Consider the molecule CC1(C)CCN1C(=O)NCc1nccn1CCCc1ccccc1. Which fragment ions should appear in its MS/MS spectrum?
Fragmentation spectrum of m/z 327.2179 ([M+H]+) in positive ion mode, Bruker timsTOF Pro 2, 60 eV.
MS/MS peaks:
30-100%: m/z 91.055 [C7H7+]	81.045 [C4H5N2+]
5-30%: m/z 95.061 [C5H7N2+]	171.092	169.077	130.066	199.123 [C13H15N2+]	103.055 [C8H7+]
0-5%: m/z 144.081	105.071 [C8H9+]	115.055	143.074	131.087	156.069	117.070 [C9H9+]
CCS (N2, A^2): 180.8
